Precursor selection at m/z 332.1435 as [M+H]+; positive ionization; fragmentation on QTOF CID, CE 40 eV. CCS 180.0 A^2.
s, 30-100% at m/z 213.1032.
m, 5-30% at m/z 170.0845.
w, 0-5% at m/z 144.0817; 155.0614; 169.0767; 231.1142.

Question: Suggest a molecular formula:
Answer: C17H21N3O2S
Question: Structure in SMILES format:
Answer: Cc1cc(C)cc(-n2nc(C(=O)N3CCS(=O)CC3)cc2C)c1
